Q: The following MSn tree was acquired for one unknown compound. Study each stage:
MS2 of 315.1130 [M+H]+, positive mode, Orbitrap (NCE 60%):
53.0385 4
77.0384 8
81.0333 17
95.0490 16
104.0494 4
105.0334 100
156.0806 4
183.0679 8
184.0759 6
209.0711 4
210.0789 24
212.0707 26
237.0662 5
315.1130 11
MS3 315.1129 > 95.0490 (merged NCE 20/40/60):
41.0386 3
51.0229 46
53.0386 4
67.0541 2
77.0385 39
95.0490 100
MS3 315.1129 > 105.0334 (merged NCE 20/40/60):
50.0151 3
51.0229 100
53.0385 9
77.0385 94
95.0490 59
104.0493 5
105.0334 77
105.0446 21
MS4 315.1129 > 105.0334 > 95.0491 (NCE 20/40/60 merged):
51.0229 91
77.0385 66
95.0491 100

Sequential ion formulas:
C20H15N2O2+ -(C13H10N2O)-> C7H5O+
{"formula": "C20H14N2O2", "smiles": "O=C(Nc1ccc2nc(-c3ccccc3)oc2c1)c1ccccc1"}
